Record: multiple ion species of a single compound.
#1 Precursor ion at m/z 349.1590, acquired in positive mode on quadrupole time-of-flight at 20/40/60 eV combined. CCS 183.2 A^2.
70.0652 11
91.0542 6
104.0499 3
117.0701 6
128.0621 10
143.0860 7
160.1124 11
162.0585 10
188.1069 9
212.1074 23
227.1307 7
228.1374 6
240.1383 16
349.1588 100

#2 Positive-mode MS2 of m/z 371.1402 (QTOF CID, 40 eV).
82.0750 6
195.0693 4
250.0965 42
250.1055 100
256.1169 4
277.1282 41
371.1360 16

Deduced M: 348.1517 from 349.1590 as [M+H]+, 348.1510 from 371.1402 as [M+Na]+.
1. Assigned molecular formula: C18H24N2O3S
2. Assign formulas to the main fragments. from the [M+Na]+ precursor, 250.1055 C14H15N2NaO+
3. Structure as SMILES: CCS(=O)(=O)N1CCCC1c1nc(-c2ccccc2)c(C(C)C)o1
